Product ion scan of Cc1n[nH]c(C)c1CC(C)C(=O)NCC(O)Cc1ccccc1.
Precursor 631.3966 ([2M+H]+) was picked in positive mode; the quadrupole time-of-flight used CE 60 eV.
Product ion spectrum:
strong (>30%): 109.0767 [C6H9N2+]
medium (5-30%): 117.0712 [C9H9+] 137.1071 [C8H13N2+] 165.1027 [C9H13N2O+] 183.1129 190.1244 [C12H16NO+] 298.1931 [C18H24N3O+] 316.2010 [C18H26N3O2+]
weak (<5%): 110.0846 [C6H10N2+] 115.0541 [C9H7+] 194.1288 [C10H16N3O+]
Collision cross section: 243.1
